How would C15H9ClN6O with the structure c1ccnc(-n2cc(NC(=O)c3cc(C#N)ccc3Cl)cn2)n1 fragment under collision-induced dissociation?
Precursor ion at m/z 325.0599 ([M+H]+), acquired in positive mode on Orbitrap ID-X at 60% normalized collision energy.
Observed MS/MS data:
97.0393:61 108.0553:79 126.0102:42[C6H5ClN+] 154.0051:91[C7H5ClNO+] 163.0056:46[C8H4ClN2+] 163.9895:999[C8H3ClNO+] 164.0013:271 175.0057:70
